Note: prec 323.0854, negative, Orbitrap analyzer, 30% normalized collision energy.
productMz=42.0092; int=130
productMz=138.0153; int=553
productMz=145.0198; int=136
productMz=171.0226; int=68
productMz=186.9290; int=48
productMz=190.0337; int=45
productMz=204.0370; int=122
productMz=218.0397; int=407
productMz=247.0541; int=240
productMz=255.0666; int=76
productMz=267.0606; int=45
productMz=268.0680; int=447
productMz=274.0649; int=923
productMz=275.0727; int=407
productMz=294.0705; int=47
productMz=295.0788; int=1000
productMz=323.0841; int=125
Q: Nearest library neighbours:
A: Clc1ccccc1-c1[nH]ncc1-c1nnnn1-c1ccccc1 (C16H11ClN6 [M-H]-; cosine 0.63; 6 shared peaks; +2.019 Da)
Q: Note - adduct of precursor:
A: [M-H]-
Q: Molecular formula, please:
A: C16H10F2N6
Q: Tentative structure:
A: c1ccc(-n2nnnc2-c2cn[nH]c2-c2cc(F)cc(F)c2)cc1
